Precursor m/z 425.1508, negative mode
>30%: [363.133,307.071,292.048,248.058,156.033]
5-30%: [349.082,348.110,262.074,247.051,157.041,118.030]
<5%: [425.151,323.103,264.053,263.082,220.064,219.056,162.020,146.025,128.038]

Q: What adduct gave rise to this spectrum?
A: [M-H]-
Q: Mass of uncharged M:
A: 426.1591
Q: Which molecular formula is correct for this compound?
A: C23H23FN2O5
Q: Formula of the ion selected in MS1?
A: C23H22FN2O5-
Q: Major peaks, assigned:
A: 363.133 C21H19N2O4-, 307.071 C17H11N2O4-, 157.041 C9H5N2O-
Q: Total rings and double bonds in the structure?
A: 13
Q: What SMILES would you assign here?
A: COc1ccc2c(c1)c(C(=O)Nc1cc(C(=O)OC(C)(C)C)ccc1F)cn2C(C)=O
Q: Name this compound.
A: CBP/p300-IN-1
Q: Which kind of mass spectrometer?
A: Orbitrap ID-X, MSn scans merged into one pseudo-MS2
Q: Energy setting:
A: stepped or merged NCE 20/30/40/60
